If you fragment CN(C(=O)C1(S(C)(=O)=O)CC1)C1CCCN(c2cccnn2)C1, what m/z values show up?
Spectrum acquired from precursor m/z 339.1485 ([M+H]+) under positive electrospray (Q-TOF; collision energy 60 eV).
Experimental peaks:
79.0302 [0.06][C4H3N2+] 80.0505 [0.10][C5H6N+] 81.0456 [0.26][C4H5N2+] 82.0657 [0.04][C5H8N+] 93.0453 [0.06][C5H5N2+] 94.0529 [0.10] 96.0563 [0.10][C4H6N3+] 106.0531 [0.04][C6H6N2+] 107.0610 [0.21][C6H7N2+] 108.0562 [0.90][C5H6N3+] 117.0453 [0.05][C7H5N2+] 118.0563 [0.04] 120.0561 [0.60][C6H6N3+] 133.0638 [0.10][C9H9O+] 134.0718 [1.00][C7H8N3+] 162.1032 [0.58][C9H12N3+]
Ion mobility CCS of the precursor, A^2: 172.5
